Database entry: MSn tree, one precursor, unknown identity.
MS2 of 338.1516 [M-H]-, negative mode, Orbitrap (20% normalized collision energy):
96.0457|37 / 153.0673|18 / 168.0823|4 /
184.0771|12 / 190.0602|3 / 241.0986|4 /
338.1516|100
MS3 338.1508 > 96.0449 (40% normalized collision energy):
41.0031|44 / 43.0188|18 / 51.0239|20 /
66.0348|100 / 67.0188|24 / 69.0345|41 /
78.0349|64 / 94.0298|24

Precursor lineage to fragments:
C19H20N3O3- -(C14H14N2O2)-> C5H6NO-
Q: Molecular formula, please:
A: C19H21N3O3
Q: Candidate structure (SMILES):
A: O=C(CCCc1c[nH]c2ccccc12)NCC(=O)NCc1ccco1
